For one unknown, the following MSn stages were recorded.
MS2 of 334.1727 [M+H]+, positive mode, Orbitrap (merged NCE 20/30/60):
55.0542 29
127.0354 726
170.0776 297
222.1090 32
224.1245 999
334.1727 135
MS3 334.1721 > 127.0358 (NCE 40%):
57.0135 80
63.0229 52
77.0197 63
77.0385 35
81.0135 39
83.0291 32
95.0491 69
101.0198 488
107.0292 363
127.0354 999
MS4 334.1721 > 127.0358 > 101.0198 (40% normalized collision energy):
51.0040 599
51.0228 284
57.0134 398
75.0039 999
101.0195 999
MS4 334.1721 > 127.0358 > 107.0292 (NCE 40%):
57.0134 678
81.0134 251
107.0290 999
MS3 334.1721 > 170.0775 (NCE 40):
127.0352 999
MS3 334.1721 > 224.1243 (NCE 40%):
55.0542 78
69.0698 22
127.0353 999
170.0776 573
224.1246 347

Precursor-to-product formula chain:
C18H22F2N3O+ -(C11H17N3O)-> C7H5F2+ -(C2H2)-> C5H3F2+
C18H22F2N3O+ -(C11H17N3O)-> C7H5F2+ -(FH)-> C7H4F+
C18H22F2N3O+ -(C9H12N2O)-> C9H10F2N+
C18H22F2N3O+ -(C5H6N2O)-> C13H16F2N+
FORMULA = C18H21F2N3O
SMILES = Cc1cnc(OCC2CCCN(Cc3cc(F)cc(F)c3)C2)nc1
